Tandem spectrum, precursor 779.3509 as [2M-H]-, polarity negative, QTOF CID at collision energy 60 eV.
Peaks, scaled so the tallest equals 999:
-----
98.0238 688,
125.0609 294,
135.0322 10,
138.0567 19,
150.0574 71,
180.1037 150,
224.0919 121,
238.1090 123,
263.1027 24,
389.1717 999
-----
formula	C20H26N2O6
groups	carboxylic acid, amide, lactam, methoxy, benzene ring
smiles	COc1ccc(N2CC(C(=O)NC3CCC(C(=O)O)CC3)CC2=O)cc1OC
